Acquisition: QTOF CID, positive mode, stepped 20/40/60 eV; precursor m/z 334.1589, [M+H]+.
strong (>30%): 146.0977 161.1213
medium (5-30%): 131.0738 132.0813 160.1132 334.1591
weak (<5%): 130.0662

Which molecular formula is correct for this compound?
C17H23N3O2S
Which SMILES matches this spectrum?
CCc1cccc2c1N(S(=O)(=O)c1cn(C(C)C)cn1)CCC2
